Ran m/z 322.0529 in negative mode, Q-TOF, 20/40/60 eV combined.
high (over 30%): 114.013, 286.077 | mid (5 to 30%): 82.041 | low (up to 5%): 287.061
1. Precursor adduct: [M+Cl]-
2. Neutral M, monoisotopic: 287.0841
3. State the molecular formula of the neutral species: C13H13N5OS
4. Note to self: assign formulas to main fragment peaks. 286.077 C13H12N5OS-, 114.013 C3H4N3S-, 82.041 C3H4N3-
5. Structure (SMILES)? Cn1cnnc1SCCC(=O)Nc1ccc(C#N)cc1
